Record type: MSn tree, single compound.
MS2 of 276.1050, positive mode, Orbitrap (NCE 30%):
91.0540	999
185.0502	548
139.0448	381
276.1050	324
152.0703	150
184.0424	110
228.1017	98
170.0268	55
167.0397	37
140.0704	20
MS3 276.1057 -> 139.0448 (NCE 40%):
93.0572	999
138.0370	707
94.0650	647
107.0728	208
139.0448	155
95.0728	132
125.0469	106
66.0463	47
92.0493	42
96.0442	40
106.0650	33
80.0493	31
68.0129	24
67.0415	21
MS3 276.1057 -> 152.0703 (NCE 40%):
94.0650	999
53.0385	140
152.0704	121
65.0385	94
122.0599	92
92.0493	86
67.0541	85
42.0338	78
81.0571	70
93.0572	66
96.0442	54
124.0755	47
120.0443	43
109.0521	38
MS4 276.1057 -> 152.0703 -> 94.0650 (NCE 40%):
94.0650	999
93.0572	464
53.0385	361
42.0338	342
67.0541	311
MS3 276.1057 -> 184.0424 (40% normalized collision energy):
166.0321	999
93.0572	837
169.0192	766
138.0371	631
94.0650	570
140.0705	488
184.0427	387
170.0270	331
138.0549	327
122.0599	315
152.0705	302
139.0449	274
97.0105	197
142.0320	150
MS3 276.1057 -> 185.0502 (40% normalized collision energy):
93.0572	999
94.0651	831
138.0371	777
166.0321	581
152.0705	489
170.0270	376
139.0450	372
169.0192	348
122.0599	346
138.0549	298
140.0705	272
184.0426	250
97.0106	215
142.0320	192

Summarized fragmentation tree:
C15H18NO2S+ -(C8H9O2)-> C7H9NS+
C15H18NO2S+ -(C7H8S)-> C8H10NO2+ -(C2H2O2)-> C6H8N+
C15H18NO2S+ -(C7H8)-> C8H10NO2S+
C15H18NO2S+ -(C7H7)-> C8H11NO2S+
By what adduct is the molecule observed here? [M+H]+
So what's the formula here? C15H17NO2S
Resolved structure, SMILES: c1(CSc2c(OC)cc(C)nc2OC)ccccc1
